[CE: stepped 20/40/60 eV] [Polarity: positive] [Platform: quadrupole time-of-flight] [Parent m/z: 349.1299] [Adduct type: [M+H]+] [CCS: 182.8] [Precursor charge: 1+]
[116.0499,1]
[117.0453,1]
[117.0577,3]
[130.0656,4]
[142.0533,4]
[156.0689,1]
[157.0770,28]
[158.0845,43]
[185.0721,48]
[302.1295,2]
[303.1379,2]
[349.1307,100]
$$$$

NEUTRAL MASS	348.1222
PRECURSOR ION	C19H17N4O3+
FRAGMENTS	185.0721 C11H9N2O+, 158.0845 C10H10N2+, 157.0770 C10H9N2+
FORMULA	C19H16N4O3
RDBE	14
GROUPS	amide, nitro, benzene ring
SMILES	Cc1nc2ccc(C(=O)N3CCc4ccc([N+](=O)[O-])cc43)cc2nc1C
